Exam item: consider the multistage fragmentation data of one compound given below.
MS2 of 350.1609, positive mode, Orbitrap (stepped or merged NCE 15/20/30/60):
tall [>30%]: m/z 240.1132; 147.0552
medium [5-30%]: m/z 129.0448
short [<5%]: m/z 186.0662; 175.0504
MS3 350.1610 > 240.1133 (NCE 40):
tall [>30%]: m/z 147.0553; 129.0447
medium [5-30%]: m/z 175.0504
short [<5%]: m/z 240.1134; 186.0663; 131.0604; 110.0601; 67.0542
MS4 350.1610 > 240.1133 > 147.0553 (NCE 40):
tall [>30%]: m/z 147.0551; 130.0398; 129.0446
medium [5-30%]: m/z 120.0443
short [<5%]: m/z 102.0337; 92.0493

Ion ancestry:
C19H20N5O2+ -(C5H6N2O)-> C14H14N3O+ -(C6H7N)-> C8H7N2O+
Adduct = [M+H]+
Formula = C19H19N5O2
Smiles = Cc1ccc(OC2CCCN(C(=O)c3cnc4ccccc4n3)C2)nn1
